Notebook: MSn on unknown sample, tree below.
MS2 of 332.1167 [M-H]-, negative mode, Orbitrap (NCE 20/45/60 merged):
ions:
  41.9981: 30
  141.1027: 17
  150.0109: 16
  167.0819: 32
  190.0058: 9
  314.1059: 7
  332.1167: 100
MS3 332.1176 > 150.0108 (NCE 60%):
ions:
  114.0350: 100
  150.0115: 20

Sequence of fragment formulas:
C17H19ClN3O2- -(C9H14N2O2)-> C8H5ClN-
FORMULA: C17H20ClN3O2
SMILES: NC(=O)C1(NC(=O)Cn2ccc3ccc(Cl)cc32)CCCCC1
NAME: 1-[2-(6-chloro-1H-indol-1-yl)acetamido]cyclohexane-1-carboxamide
